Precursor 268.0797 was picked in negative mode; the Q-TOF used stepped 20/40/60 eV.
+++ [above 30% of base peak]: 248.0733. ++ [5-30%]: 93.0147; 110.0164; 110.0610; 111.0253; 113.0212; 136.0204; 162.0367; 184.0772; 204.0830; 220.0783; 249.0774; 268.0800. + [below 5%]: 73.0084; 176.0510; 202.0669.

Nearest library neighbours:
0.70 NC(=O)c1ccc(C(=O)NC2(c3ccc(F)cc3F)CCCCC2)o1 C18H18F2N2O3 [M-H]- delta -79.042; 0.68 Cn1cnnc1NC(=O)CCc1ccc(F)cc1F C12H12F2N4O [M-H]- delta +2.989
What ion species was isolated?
[M-H]-
Neutral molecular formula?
C13H13F2NO3
Product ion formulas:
248.0733 C13H11FNO3-, 220.0783 C12H11FNO2-, 136.0204 C7H3FNO-, 113.0212 C6H3F2-, 93.0147 C6H2F-
Record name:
1-(2,4-difluorobenzoyl)-2-methylpyrrolidine-2-carboxylic acid
Inferred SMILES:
CC1(C(=O)O)CCCN1C(=O)c1ccc(F)cc1F
